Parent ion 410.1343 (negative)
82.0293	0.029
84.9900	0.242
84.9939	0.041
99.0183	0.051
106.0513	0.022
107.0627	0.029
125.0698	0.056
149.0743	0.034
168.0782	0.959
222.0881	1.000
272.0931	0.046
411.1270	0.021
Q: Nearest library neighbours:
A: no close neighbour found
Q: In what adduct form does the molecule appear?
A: [M-H]-
Q: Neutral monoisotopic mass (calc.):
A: 411.1406
Q: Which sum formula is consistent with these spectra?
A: C19H20F3N3O4
Q: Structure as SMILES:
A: C1CCN(C(=O)C2CC(c3ccc(OC(F)(F)F)cc3)C2)CC12NC(=O)NC2=O
Q: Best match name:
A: 7-{3-[4-(trifluoromethoxy)phenyl]cyclobutanecarbonyl}-1,3,7-triazaspiro[4.5]decane-2,4-dione
Q: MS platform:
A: Bruker timsTOF Pro 2
Q: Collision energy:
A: 60 eV
Q: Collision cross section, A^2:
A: 201.7
